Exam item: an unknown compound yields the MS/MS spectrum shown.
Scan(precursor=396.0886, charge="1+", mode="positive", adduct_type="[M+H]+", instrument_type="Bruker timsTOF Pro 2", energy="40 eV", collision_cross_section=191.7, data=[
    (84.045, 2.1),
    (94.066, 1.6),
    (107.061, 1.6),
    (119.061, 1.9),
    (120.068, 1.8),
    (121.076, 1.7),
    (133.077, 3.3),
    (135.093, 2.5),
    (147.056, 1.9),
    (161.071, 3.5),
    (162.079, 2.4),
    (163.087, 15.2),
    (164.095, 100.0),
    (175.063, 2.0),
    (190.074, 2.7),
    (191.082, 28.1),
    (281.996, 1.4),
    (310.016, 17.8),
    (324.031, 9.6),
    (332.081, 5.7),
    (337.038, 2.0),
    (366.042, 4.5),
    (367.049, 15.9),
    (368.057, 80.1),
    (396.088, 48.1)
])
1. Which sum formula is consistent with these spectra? C18H19Cl2N3O3
2. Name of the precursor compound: N-(3,5-dichloro-4-ethoxyphenyl)-5-(morpholin-4-yl)pyridine-3-carboxamide
3. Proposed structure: CCOc1c(Cl)cc(NC(=O)c2cncc(N3CCOCC3)c2)cc1Cl
